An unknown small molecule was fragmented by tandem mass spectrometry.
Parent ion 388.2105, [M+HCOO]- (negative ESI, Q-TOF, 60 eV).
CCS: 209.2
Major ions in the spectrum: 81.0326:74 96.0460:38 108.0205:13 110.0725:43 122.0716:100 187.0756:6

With [M+HCOO]- as the ion type, we get M = 388.2105 - 44.9982 = 343.2123.
Taking C17H25N7O from the 24 candidates at 10 ppm (+0.7 ppm error, RDBE 9).
Consistent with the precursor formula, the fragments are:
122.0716 C6H8N3-, loss of C12H18N4O3
110.0725 C5H8N3-, loss of C13H18N4O3
108.0205 C4H2N3O-, loss of C14H24N4O2
96.0460 C5H6NO-, loss of C13H20N6O2
81.0326 C5H5O-, loss of C13H21N7O2
Putative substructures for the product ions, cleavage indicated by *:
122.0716 *N(*)c1cc(C)nc(C)n1
110.0725 *Nc1cnn(CC)c1
108.0205 *C(=O)Nc1cnn(*)c1
Hence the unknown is N(C(=O)NC1CCN(c2cc(C)nc(C)n2)CC1)c1cnn(CC)c1, corresponding to C17H25N7O.
